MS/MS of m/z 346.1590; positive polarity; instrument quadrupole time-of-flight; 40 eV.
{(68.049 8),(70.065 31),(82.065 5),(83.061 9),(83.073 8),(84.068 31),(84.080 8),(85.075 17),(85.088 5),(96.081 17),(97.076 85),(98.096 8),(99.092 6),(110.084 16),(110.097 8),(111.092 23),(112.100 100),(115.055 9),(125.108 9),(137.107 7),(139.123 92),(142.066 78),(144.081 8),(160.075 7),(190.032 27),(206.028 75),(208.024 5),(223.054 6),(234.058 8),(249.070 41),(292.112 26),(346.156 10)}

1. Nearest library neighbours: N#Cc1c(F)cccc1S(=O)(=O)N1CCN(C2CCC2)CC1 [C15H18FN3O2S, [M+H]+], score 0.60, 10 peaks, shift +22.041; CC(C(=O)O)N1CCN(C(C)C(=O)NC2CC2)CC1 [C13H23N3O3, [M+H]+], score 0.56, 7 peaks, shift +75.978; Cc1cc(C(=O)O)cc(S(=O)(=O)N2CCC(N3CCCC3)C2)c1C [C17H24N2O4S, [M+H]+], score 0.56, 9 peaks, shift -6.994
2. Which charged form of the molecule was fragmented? [M+H]+
3. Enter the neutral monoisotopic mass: 345.1511
4. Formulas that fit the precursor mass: C18H23N3O2S (+1.8 ppm), C10H19N9O5 (+2.3 ppm), C10H28ClN7S2 (-5.5 ppm); 57 CHNOPSFCl formulas within 10 ppm
5. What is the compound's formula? C18H23N3O2S
6. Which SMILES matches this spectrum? Cc1ccnc2c(S(=O)(=O)N3CCN(C4CCC4)CC3)cccc12
